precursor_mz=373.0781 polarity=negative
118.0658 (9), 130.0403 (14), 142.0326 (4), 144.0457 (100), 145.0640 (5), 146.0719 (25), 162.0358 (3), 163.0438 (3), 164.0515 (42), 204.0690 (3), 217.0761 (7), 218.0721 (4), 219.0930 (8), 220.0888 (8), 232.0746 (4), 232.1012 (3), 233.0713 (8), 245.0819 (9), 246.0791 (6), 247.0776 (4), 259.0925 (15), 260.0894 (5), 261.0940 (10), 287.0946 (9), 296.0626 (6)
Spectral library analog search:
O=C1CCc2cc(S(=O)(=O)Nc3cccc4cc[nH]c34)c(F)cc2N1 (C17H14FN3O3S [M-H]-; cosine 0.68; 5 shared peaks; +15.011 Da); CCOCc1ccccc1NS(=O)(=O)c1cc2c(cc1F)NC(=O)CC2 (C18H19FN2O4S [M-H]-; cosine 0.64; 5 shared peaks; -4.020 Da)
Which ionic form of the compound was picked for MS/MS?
[M-H]-
Neutral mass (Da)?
374.0849
Formulas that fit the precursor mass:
C17H15FN4O3S (+1.3 ppm), C9H19F4N2O7P (-3.3 ppm), C9H14ClF3N8O3 (+6.5 ppm), C14H17Cl2FN6O (+7.7 ppm); 153 CHNOPSFCl formulas within 10 ppm
Which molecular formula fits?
C17H15FN4O3S
Formula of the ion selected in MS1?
C17H14FN4O3S-
Which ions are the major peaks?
296.0626 C16H12N2O2S-, 164.0515 C9H7FNO-, 162.0358 C9H5FNO-, 146.0719 C8H8N3-, 144.0457 C9H6NO-, 130.0403 C7H4N3-, 118.0658 C8H8N-
Write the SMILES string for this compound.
Cc1cc2cn[nH]c2cc1NS(=O)(=O)c1cc2c(cc1F)NC(=O)CC2
Record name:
7-fluoro-N-(5-methyl-1H-indazol-6-yl)-2-oxo-1,2,3,4-tetrahydroquinoline-6-sulfonamide
MS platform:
Bruker timsTOF Pro 2
Which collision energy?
60 eV
CCS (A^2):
185.7
